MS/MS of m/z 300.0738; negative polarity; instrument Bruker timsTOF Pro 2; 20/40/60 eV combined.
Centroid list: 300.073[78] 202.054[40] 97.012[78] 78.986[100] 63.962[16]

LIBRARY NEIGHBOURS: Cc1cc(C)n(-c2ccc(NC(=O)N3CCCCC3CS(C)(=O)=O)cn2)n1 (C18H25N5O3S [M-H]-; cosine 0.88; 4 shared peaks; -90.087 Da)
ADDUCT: [M-H]-
CANDIDATE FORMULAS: C9H16FNO9 (+0.6 ppm), C13H19NO3S2 (+1.5 ppm), C12H22Cl2FNS (-7.7 ppm), C11H10F3N5O2 (+8.0 ppm), C9H17ClFN3O5 (-10.0 ppm); 41 CHNOPSFCl formulas within 10 ppm
FORMULA: C13H19NO3S2
GROUPS: amide; sulfone; thiophene
SMILES: Cc1ccc(C(=O)NC2CCCC(S(C)(=O)=O)C2)s1
